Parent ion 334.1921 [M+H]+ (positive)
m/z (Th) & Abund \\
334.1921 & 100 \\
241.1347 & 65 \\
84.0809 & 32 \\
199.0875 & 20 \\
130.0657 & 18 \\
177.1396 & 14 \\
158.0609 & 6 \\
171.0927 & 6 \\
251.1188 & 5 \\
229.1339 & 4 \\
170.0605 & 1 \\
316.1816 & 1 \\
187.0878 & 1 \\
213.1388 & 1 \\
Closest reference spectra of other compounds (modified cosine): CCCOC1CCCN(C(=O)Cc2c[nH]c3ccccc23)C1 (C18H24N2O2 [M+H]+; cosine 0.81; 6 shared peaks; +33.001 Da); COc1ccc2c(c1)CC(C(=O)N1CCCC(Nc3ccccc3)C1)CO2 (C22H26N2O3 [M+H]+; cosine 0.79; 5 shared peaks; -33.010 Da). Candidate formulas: C21H23N3O (+2.1 ppm), C13H27F4N3S (-4.1 ppm), C17H29ClFNO2 (-6.8 ppm); 26 CHNOPSFCl formulas within 10 ppm. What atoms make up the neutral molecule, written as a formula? C21H23N3O. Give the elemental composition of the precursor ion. C21H24N3O+. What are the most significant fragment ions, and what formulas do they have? 241.1347 C15H17N2O+; 199.0875 C12H11N2O+; 177.1396 C11H17N2+; 130.0657 C9H8N+; 84.0809 C5H10N+. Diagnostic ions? 130.0657 = indolylmethyl (quinolinium), 84.0809 = tetrahydropyridinium (piperidine type). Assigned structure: O=C(Cc1c[nH]c2ccccc12)N1CCC(Nc2ccccc2)CC1. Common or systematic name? 2-(1H-indol-3-yl)-1-[4-(phenylamino)piperidin-1-yl]ethan-1-one. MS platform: Bruker timsTOF Pro 2. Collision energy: 20 eV. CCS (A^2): 174.2.
